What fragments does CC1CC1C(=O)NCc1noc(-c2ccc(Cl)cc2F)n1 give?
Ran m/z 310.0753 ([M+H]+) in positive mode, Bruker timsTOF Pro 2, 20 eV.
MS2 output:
strong (>30%): 83.050
medium (5-30%): 228.034 292.065 310.076
weak (<5%): 156.986
CCS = 168.5
